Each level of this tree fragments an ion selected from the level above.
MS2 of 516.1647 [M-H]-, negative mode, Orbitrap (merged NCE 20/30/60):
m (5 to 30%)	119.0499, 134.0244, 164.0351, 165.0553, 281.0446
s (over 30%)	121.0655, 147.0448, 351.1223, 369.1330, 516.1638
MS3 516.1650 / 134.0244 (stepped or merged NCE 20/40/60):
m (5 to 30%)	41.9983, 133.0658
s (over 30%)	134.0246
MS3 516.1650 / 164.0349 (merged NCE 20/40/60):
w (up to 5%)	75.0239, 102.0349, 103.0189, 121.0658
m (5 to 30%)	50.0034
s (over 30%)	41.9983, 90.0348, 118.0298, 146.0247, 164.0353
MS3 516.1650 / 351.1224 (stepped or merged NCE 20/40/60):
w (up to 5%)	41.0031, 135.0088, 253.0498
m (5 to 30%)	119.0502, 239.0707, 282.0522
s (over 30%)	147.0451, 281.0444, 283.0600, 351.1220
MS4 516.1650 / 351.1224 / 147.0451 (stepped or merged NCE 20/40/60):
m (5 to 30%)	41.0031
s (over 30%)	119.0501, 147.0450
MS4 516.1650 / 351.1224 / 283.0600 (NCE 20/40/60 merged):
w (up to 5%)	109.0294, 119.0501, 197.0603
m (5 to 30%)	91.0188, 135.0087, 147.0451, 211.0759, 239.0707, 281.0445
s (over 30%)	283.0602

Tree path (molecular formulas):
C29H26NO8-, minus C22H22O6 gives C7H4NO2-
C29H26NO8-, minus C21H20O5 gives C8H6NO3-
C29H26NO8-, minus C8H7NO3 gives C21H19O5-, minus C12H12O3 gives C9H7O2-
C29H26NO8-, minus C8H7NO3 gives C21H19O5-, minus C5H8 gives C16H11O5-
1. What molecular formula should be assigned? C29H27NO8
2. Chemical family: Benzophenones
3. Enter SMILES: O=C(O)CCc1cc(C(=O)c2ccc(OC3CCCC3)cc2O)ccc1OCc1ccc2c(=O)[nH]oc2c1
